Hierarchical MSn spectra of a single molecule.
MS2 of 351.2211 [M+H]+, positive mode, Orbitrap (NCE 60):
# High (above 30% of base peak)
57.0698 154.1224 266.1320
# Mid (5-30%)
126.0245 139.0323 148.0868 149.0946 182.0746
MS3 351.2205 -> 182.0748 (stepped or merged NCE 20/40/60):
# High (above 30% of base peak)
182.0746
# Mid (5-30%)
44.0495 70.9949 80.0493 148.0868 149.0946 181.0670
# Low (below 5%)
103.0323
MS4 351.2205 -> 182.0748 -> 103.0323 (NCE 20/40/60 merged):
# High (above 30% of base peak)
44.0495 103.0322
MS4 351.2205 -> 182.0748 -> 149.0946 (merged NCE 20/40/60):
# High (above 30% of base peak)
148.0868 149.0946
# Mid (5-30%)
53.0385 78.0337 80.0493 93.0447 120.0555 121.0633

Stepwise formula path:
C18H31N4OS+ -(C10H19NO)-> C8H12N3S+ -(HS)-> C8H11N3+
1. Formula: C18H30N4OS
2. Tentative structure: CC(C)(C)C(=O)N1CCN(c2nc(CN3CCCCC3)cs2)CC1
3. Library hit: 2,2-DIMETHYL-1-(4-{4-[(PIPERIDIN-1-YL)METHYL]-1,3-THIAZOL-2-YL}PIPERAZIN-1-YL)PROPAN-1-ONE
